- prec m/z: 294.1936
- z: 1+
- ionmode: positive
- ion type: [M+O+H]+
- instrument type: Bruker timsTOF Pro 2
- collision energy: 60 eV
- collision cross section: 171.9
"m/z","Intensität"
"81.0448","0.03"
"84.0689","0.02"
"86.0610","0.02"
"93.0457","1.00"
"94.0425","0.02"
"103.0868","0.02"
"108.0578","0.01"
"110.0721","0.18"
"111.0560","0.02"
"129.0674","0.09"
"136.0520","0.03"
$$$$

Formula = C14H23N5O
Fragments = 136.0520 C6H6N3O+, 110.0721 C5H8N3+, 93.0457 C5H5N2+, 81.0448 C4H5N2+
Name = 3-(1-tert-butylpyrrolidin-3-yl)-1-[(pyrazin-2-yl)methyl]urea
Smiles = CC(C)(C)N1CCC(NC(=O)NCc2cnccn2)C1
